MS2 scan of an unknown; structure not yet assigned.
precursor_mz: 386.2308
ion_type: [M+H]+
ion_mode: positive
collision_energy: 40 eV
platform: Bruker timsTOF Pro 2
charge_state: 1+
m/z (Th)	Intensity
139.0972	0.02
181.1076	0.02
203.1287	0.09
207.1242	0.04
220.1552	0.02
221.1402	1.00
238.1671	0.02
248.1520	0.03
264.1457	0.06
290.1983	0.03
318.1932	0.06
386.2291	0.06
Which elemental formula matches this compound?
C19H27N7O2
Q: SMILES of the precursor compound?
CN(C)c1cc(N2CC(O)CC2CNC(=O)C2CC(n3ccnc3)C2)ncn1
